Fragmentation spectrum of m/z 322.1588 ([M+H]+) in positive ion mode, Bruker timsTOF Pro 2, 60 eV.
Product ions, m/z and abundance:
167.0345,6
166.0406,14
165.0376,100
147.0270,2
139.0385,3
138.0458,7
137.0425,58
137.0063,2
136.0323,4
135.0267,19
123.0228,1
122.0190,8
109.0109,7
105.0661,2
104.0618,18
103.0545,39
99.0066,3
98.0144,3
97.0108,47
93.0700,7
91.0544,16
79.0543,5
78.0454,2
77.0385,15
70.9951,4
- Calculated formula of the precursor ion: C16H24N3O2S+
- Based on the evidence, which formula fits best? C16H23N3O2S
- how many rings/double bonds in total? 7
- Detected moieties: amide, tertiary amine, thiophene
- Tentative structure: NC(=O)CN1CCCN(C(=O)c2csc3c2CCCC3)CC1
